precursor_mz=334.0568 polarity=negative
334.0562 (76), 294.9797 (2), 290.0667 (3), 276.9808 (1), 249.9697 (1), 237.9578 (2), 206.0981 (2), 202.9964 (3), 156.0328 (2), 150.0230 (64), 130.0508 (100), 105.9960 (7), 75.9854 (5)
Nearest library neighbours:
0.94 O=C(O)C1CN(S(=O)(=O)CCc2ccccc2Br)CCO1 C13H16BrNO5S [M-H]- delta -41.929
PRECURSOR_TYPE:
[M-H]-
What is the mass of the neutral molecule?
335.0639
Which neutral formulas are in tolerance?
C13H15F2NO5S (+0.5 ppm), C10H13F4NO7 (+3.8 ppm), C10H15Cl2N7O2 (-7.0 ppm); 84 CHNOPSFCl formulas within 10 ppm
Suggest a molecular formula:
C13H15F2NO5S
Give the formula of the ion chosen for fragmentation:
C13H14F2NO5S-
Write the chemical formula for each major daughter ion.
150.0230 C4H8NO3S-; 105.9960 C2H4NO2S-; 75.9854 CH2NOS-
Annotated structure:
O=C(O)C1CN(S(=O)(=O)CCc2c(F)cccc2F)CCO1
Instrument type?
Bruker timsTOF Pro 2
CE:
20 eV
CCS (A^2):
182.3
